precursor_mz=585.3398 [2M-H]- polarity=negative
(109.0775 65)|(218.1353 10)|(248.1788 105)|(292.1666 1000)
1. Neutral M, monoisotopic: 293.1739
2. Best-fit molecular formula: C15H23N3O3
3. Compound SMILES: Cc1nn(C)c(C)c1C(=O)N1CCCC(CCC(=O)O)C1
4. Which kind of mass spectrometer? Bruker timsTOF Pro 2
5. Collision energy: 60 eV
6. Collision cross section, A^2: 240.7
